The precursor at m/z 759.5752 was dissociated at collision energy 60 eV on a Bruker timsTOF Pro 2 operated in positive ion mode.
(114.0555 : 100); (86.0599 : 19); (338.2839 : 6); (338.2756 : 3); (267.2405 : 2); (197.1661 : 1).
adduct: [2M+H]+
formula: C21H37N3O3
fragments: 114.0555 C5H8NO2+; 86.0599 C4H8NO+
groups: amide
smiles: CC(=O)N(C)CC(=O)NCC1CCC(CNC(=O)C2CCC(C)CC2)CC1
